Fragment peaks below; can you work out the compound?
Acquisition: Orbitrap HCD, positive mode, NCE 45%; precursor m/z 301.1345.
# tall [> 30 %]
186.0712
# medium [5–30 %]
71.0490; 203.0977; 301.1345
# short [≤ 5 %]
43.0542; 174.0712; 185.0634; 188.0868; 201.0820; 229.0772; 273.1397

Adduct [M+H]+ -> M = 301.1345 - 1.0073 = 300.1272 Da
Formula: C17H17FN2O2, -0.6 ppm, RDBE 10 (one of 20 candidates at 5 ppm).
So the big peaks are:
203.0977 C12H12FN2+, loss of C5H6O2
186.0712 C12H9FN+, loss of C5H9NO2
185.0634 C12H8FN+, loss of C5H10NO2
71.0490 C4H7O+, loss of C13H11FN2O
What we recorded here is N-{[2-(4-FLUOROPHENYL)PYRIDIN-3-YL]METHYL}OXOLANE-2-CARBOXAMIDE, with formula C17H17FN2O2 and SMILES O=C(NCc1cccnc1-c1ccc(F)cc1)C1CCCO1.
